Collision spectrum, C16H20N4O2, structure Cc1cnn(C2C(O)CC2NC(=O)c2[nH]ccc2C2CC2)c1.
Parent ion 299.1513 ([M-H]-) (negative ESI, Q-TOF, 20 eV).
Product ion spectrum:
1) 299.152 -> I=18 (C16H19N4O2-)
2) 281.141 -> I=58 (C16H17N4O-)
3) 255.125 -> I=6 (C14H15N4O-)
4) 199.088 -> I=6 (C12H11N2O-)
5) 175.088 -> I=100 (C10H11N2O-)
6) 149.072 -> I=30 (C8H9N2O-)
7) 148.088 -> I=3 (C8H10N3-)
8) 106.066 -> I=7 (C7H8N-)
9) 81.046 -> I=3 (C4H5N2-)
CCS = 173.4
